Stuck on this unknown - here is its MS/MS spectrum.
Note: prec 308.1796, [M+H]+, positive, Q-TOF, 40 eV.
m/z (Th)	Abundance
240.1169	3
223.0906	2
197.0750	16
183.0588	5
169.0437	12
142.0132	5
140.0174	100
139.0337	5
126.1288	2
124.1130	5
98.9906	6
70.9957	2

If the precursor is [M+H]+, then M = 308.1796 - 1.0073 = 307.1723 Da.
Accurate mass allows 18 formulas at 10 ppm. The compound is C16H25N3OS (+1.6 ppm, 6 rings plus double bonds).
Assign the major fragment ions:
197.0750 C9H13N2OS+, loss of C7H13N
183.0588 C8H11N2OS+, loss of C8H15N
169.0437 C7H9N2OS+, loss of C9H17N
140.0174 C6H6NOS+, loss of C10H20N2
139.0337 C6H7N2S+, loss of C10H19NO
124.1130 C8H14N+, loss of C8H12N2OS
Likely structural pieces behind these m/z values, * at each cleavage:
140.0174 *C(=O)c1nc(C)sc1C
The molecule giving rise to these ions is C1CCN(C2CCCC2)CCN1C(=O)c1nc(C)sc1C (C16H25N3OS).
